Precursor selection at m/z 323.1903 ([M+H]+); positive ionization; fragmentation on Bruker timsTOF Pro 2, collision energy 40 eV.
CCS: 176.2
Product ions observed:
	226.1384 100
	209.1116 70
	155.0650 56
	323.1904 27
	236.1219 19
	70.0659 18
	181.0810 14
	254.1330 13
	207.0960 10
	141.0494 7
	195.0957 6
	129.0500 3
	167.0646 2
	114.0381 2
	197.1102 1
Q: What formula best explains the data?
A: C16H26N4OS
Q: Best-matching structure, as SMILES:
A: Cc1nc(N2CCCC(CNC(=O)C3CCCN3)C2)sc1C
